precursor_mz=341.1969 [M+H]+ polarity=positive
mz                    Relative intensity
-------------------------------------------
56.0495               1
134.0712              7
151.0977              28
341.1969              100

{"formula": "C19H24N4O2", "fragments": "151.0977 C7H11N4+, 134.0712 C7H8N3+", "smiles": "CCCOc1ccc(CCC(=O)N2CC(Nc3ncccn3)C2)cc1", "instrument": "Orbitrap ID-X", "collision_energy": "NCE 20"}
